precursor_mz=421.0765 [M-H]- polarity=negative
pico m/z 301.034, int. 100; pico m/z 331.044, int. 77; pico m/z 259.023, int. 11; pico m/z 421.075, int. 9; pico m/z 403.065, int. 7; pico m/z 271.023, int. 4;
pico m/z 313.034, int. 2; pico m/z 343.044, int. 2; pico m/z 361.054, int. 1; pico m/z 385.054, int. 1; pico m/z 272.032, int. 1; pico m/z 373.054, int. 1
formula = C19H18O11
fragments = 403.065 C19H15O10-, 331.044 C16H11O8-, 301.034 C15H9O7-, 271.023 C14H7O6-, 259.023 C13H7O6-
neutral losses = H2O (water) to 403.065; C6H10O5 (an anhydrohexose) to 259.023
np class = Shikimates and Phenylpropanoids / Xanthones / Plant xanthones
groups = phenol; alcohol; benzene ring
smiles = O=c1c2cc(O)c(O)cc2oc2cc(O)c(C3OC(CO)C(O)C(O)C3O)c(O)c12
name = Mangiferin
reported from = Mangifera indica, Salacia reticulata and 96 more
instrument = Orbitrap ID-X
collision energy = NCE 30
